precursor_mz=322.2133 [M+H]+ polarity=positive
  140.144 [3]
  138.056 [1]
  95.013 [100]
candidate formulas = C14H28FN3O4 (-1.1 ppm), C17H27N3O3 (+2.4 ppm), C15H29F2N3S (+3.1 ppm), C12H28ClN7O (+5.1 ppm); 14 CHNOPSFCl formulas within 10 ppm
formula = C17H27N3O3
name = N-[2-(3,3-dimethylpiperidin-1-yl)ethyl]-2-[(furan-3-yl)formamido]propanamide
smiles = c1cc(C(=O)NC(C)C(=O)NCCN2CCCC(C)(C)C2)co1
instrument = Bruker timsTOF Pro 2
collision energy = 60 eV
ccs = 174.6
